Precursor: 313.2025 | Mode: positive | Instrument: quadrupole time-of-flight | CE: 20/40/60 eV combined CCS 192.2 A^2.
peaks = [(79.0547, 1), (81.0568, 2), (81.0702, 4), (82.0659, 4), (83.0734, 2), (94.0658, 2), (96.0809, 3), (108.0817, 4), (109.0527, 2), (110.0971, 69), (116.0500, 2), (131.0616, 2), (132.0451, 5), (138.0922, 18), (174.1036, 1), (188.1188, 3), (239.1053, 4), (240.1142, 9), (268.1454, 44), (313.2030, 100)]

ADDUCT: [M+H]+
FORMULA: C18H24N4O
SMILES: CN(C)Cc1ccc(-c2noc(C34CCCN(CC3)C4)n2)cc1
